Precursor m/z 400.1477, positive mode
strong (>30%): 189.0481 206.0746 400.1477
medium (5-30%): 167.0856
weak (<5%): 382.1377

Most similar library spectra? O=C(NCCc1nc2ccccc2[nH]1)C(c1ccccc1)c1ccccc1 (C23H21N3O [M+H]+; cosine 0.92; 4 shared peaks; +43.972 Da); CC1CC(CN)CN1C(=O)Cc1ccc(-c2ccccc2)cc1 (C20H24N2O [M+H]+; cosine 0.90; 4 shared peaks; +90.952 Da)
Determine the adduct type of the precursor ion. [M+H]+
Which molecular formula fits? C24H21N3OS
Assigned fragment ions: 206.0746 C10H12N3S+, 189.0481 C10H9N2S+, 167.0856 C13H11+
Any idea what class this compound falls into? Benzene and substituted derivatives / Diphenylmethanes
Assigned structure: O=C(NCCc1csc(-c2ccccn2)n1)C(c1ccccc1)c1ccccc1
Which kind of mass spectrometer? Orbitrap ID-X
Which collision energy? 20% (normalized)
